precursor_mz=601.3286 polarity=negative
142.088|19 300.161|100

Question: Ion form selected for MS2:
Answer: [2M-H]-
Question: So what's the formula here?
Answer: C18H23NO3
Question: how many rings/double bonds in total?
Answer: 8
Question: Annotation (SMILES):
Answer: C1(C(=O)O)CCC(NC(=O)CC(C=C)c2ccccc2)CC1
Question: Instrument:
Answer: Bruker timsTOF Pro 2
Question: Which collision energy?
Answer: 20/40/60 eV combined
Question: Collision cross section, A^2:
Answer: 246.8
